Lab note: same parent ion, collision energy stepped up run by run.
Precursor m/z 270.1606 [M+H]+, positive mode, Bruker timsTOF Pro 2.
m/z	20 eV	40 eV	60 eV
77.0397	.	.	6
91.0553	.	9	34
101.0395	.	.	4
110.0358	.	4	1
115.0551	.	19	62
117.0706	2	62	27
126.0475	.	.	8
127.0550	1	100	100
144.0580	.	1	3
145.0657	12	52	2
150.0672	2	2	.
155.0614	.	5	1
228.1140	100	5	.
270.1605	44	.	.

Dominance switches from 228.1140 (C13H14N3O+) to 127.0550 (C10H7+) across the collision energy range.
Exercise: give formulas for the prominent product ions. 228.1140 C13H14N3O+, 145.0657 C10H9O+, 127.0550 C10H7+, 117.0706 C9H9+, 115.0551 C9H7+, 91.0553 C7H7+
Which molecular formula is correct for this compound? C16H19N3O
SMILES: c1(C2CC2C(=O)Nc2cnn(C(C)C)c2)ccccc1
Identify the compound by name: 2-phenyl-N-[1-(propan-2-yl)-1H-pyrazol-4-yl]cyclopropane-1-carboxamide
